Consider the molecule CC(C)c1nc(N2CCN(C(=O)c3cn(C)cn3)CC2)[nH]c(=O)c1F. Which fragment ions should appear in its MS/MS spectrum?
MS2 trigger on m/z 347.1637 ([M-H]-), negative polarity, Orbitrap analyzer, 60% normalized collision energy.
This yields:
|| mass/charge || Intensity (%) || Ion ||
|| 41.998 || 100 || CNO- ||
|| 196.088 || 79 ||  ||
|| 67.030 || 27 || C3H3N2- ||
|| 124.051 || 26 ||  ||
|| 222.104 || 26 ||  ||
|| 194.073 || 9 ||  ||
|| 134.048 || 6 ||  ||
|| 117.045 || 5 || C7H5N2- ||
